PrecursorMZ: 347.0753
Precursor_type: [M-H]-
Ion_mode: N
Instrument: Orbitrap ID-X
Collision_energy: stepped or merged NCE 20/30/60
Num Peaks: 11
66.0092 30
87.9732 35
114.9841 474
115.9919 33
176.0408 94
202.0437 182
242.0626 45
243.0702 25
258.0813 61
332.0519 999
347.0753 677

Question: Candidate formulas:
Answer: C10H21FN2O6S2 (+0.2 ppm), C14H16N6OS2 (-0.4 ppm), C14H22ClN2O2PS (-0.7 ppm), C10H19ClF2N4O3S (-2.5 ppm); 57 CHNOPSFCl formulas within 5 ppm
Question: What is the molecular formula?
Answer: C14H16N6OS2
Question: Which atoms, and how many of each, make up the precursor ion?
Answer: C14H15N6OS2-
Question: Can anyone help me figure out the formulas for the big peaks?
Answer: 332.0519 C13H12N6OS2-, 202.0437 C10H8N3S-, 176.0408 C9H8N2S-, 115.9919 C2H2N3OS-, 114.9841 C2HN3OS-
Question: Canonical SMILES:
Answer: C[S+]([O-])c1nncn1Cc1nc(N)c2c3c(sc2n1)CCCC3
